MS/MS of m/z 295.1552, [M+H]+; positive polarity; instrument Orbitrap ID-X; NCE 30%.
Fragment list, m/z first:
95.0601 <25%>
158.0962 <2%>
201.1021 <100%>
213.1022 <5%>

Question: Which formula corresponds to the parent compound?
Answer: C17H18N4O
Question: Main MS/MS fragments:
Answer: 213.1022 C13H13N2O+, 201.1021 C12H13N2O+, 95.0601 C5H7N2+
Question: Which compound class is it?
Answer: Indoles and derivatives / N-alkylindoles
Question: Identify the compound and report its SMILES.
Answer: Cc1[nH]cnc1CN1CCc2c(c3ccccc3n2C)C1=O
Question: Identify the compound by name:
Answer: alosetron
